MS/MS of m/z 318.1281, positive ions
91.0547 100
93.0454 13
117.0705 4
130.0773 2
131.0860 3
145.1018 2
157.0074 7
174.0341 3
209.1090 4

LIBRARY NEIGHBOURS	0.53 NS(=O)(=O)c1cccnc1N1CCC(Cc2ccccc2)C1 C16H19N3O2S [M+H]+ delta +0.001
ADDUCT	[M+H]+
NEUTRAL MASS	317.1198
FORMULA	C16H19N3O2S
FRAGMENTS	209.1090 C14H13N2+; 157.0074 C5H5N2O2S+; 117.0705 C9H9+; 93.0454 C5H5N2+; 91.0547 C7H7+
SMILES	NS(=O)(=O)c1cccnc1NCC1(c2ccccc2)CCC1
INSTRUMENT	Bruker timsTOF Pro 2
COLLISION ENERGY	40 eV
CCS	169.0
